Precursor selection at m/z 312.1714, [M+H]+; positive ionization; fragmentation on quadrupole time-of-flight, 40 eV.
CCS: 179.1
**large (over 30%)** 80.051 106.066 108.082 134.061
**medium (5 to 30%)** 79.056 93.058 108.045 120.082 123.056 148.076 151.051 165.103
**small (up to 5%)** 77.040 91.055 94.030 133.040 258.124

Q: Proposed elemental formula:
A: C18H21N3O2
Q: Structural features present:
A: amide, pyridine
Q: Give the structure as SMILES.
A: O(CC1CC1)c1cc(CNC(=O)c2cccn2C2CC2)ccn1
